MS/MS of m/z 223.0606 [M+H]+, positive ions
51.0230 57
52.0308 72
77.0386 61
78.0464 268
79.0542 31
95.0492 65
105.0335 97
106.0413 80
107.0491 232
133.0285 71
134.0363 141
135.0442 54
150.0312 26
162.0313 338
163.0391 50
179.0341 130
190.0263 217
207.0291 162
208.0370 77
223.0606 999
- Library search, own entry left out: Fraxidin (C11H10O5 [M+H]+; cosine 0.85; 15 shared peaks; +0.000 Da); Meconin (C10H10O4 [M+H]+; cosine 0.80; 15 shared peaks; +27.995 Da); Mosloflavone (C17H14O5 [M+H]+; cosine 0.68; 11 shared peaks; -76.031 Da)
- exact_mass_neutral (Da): 222.0528
- Write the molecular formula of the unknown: C11H10O5
- Characteristic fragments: 77.0386 = phenyl
- Rings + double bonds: 7
- Which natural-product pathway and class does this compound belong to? Shikimates and Phenylpropanoids; Coumarins
- What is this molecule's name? Isofraxidin
- Structure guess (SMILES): O(C)c1c(O)c(OC)cc2ccc(=O)oc12
- Instrument: Orbitrap ID-X, MSn scans merged into one pseudo-MS2
- Energy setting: NCE 20/40/45/60 merged
